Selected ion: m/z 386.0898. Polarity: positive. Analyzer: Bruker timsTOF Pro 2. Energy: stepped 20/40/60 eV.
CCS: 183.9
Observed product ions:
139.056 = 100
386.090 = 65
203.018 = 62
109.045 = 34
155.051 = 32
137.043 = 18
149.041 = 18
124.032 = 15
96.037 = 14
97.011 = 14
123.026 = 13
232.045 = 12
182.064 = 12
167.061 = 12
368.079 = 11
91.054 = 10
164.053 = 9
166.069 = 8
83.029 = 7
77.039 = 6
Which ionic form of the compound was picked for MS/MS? [M+H]+. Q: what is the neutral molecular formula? C17H20FNO4S2. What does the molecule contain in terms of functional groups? alcohol, methoxy, sulfonamide, benzene ring, pyrrolidine, thiophene, aryl fluoride. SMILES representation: COc1ccc(S(=O)(=O)N2CC(CO)C(c3ccsc3)C2)c(C)c1F.
